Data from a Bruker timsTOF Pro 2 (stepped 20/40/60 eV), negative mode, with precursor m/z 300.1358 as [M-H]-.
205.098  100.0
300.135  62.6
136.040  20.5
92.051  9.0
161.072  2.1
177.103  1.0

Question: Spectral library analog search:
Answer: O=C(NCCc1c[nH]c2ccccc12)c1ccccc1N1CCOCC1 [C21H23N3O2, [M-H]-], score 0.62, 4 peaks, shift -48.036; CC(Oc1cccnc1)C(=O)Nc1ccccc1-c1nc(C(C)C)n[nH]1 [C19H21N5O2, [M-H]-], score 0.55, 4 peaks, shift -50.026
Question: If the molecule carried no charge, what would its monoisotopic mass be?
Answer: 301.1426
Question: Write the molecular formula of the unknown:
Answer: C16H19N3O3
Question: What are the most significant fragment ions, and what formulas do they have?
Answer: 205.098 C11H13N2O2-; 92.051 C6H6N-
Question: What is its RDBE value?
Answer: 9
Question: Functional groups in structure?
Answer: amide, nitrile, benzene ring, morpholine
Question: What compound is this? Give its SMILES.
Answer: O=C(CCCC#N)Nc1cccc(C(=O)N2CCOCC2)c1
